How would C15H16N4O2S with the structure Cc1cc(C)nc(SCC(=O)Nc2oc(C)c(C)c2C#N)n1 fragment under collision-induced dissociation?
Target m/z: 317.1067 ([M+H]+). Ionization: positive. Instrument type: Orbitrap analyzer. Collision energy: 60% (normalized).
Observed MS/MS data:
94.065 / 66 C6H8N+
95.073 / 12 C6H9N+
112.021 / 3
119.060 / 3 C7H7N2+
124.021 / 2 C6H6NS+
125.071 / 3
135.055 / 3 C7H7N2O+
136.021 / 5 C7H6NS+
137.071 / 3 C7H9N2O+
153.048 / 100 C7H9N2S+
178.043 / 4 C8H8N3S+
244.054 / 5 C12H10N3OS+
256.054 / 7 C13H10N3OS+
272.085 / 12 C14H14N3OS+
285.057 / 3 C14H11N3O2S+
